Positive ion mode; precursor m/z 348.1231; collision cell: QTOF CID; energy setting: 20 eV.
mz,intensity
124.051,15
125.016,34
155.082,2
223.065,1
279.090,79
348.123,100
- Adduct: [M+H]+
- How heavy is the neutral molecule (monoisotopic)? 347.1149
- What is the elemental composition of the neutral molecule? C16H18ClN5O2
- Output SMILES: O=C(CCn1cncn1)N1CCN(Cc2ccc(Cl)cc2)C(=O)C1
- Known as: 1-[(4-chlorophenyl)methyl]-4-[3-(1H-1,2,4-triazol-1-yl)propanoyl]piperazin-2-one
